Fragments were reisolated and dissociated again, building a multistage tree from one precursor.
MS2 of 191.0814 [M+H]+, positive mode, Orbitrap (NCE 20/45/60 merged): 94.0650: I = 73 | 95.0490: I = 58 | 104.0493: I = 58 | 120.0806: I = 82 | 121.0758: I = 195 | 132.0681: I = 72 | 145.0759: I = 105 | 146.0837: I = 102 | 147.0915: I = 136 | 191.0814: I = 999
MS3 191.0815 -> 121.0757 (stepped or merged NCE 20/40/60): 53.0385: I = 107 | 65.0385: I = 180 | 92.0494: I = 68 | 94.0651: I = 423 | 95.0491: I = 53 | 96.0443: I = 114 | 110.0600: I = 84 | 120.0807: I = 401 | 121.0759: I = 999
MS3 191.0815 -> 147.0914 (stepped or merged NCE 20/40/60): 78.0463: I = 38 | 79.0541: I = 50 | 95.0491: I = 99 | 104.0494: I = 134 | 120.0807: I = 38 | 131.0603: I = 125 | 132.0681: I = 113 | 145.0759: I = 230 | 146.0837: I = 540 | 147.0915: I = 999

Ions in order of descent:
C10H11N2O2+ -(CO2)-> C9H11N2+
{"formula": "C10H10N2O2", "smiles": "Cc1nn2c(C)cccc2c1C(=O)O", "name": "2,7-dimethylpyrazolo[1,5-a]pyridine-3-carboxylic acid"}
